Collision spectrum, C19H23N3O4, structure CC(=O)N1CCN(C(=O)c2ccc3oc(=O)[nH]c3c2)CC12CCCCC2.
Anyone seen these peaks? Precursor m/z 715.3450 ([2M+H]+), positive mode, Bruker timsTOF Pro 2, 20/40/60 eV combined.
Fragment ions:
MODERATE, 5–30 % at m/z 273.125 264.098 197.166 179.154 162.019 86.061.
INTENSE, > 30 % at m/z 358.177.
CCS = 264.0
